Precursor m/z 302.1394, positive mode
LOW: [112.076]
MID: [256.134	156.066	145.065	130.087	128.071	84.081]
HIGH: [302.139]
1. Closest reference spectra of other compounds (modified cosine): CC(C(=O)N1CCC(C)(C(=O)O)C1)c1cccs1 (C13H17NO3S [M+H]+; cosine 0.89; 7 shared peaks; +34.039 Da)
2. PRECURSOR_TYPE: [M+H]+
3. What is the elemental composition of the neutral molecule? C17H19NO4
4. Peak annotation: 156.066 C7H10NO3+; 145.065 C10H9O+; 130.087 C6H12NO2+; 128.071 C6H10NO2+; 84.081 C5H10N+
5. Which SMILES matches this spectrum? CC(C(=O)N1CCC(C)(C(=O)O)C1)c1cc2ccccc2o1
6. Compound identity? 1-[2-(1-benzofuran-2-yl)propanoyl]-3-methylpyrrolidine-3-carboxylic acid
7. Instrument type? Bruker timsTOF Pro 2
8. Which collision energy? 20 eV
9. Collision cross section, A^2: 171.3
